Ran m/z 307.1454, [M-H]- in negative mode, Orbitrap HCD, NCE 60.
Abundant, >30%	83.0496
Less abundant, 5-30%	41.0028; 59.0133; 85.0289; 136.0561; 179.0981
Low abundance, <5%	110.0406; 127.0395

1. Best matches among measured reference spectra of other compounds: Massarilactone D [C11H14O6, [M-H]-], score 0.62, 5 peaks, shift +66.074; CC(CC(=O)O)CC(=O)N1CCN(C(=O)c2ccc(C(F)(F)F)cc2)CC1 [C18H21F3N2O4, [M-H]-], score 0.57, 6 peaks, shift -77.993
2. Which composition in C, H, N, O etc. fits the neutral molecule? C16H21FN2O3
3. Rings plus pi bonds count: 7
4. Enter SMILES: CC(CC(=O)O)CC(=O)N1CCN(c2ccc(F)cc2)CC1
